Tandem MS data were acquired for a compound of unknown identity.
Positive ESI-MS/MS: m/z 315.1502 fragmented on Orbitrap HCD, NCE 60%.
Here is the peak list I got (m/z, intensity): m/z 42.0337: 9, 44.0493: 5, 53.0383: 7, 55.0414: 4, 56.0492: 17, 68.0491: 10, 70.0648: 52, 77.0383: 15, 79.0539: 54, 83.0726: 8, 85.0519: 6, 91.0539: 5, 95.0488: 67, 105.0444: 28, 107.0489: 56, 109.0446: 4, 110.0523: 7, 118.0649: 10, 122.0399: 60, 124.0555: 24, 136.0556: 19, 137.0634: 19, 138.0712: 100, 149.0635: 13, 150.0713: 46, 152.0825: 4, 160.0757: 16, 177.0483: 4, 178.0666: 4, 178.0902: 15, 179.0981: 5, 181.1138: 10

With [M+H]+ as the ion type, we get M = 315.1502 - 1.0073 = 314.1429.
Mass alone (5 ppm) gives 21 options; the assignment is C18H19FN2O2, error -0.4 ppm, RDBE 10.
Explained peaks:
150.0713 C9H9FN+, loss of C9H11NO2
138.0712 C8H9FN+, loss of C10H11NO2
124.0555 C7H7FN+, loss of C11H13NO2
122.0399 C7H5FN+, loss of C11H15NO2
107.0489 C7H7O+, loss of C11H13FN2O
105.0444 C6H5N2+, loss of C12H15FO2
95.0488 C6H7O+, loss of C12H13FN2O
79.0539 C6H7+, loss of C12H13FN2O2
70.0648 C4H8N+, loss of C14H12FNO2
Assign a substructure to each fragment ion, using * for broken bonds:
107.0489 *COc1ccccc1
95.0488 *Oc1ccccc1
79.0539 *c1ccccc1
Final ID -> O=C(COc1ccccc1)N1CCN(c2ccccc2F)CC1 | C18H19FN2O2
